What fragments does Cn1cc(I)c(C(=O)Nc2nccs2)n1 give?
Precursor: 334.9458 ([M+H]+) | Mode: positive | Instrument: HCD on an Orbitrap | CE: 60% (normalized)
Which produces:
42.0337 5
53.0258 3
80.0366 20 C4H4N2+
82.0522 2 C4H6N2+
108.0315 9 C5H4N2O+
234.9361 100 C5H4IN2O+
316.9352 3 C8H6IN4S+
